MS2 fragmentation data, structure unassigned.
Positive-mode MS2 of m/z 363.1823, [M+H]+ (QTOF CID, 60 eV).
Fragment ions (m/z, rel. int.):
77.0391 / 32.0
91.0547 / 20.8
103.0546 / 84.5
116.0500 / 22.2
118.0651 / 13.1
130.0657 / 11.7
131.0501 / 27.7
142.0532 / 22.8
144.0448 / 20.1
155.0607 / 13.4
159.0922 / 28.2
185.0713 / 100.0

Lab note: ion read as [M+H]+, so M = 363.1823 - 1.0073 = 362.1750 Da.
Mass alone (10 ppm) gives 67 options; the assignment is C21H22N4O2, error +2.1 ppm, RDBE 13.
Top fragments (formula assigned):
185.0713 C11H9N2O+, loss of C10H14N2O
159.0922 C10H11N2+, loss of C11H12N2O2
131.0501 C9H7O+, loss of C12H16N4O
103.0546 C8H7+, loss of C13H16N4O2
77.0391 C6H5+, loss of C15H18N4O2; phenyl
Compound: CNC(=O)c1cccc(CCNC(=O)c2cn(C)nc2-c2ccccc2)c1; Formula: C21H22N4O2
